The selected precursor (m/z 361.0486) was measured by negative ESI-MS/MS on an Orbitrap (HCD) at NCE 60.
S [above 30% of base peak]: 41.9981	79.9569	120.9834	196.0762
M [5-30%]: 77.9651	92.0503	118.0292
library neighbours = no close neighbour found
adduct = [M-H]-
candidate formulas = C14H19ClF4S2 (+1.6 ppm), C16H14N2O6S (-3.8 ppm), C14H8F2N6O4 (-4.5 ppm); 79 CHNOPSFCl formulas within 5 ppm
formula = C16H14N2O6S
diagnostic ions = 41.9981 = cyanate
smiles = CC(=O)NS(=O)(=O)c1ccc(NC(=O)c2ccccc2C(=O)O)cc1
name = Phthalylsulfacetamide
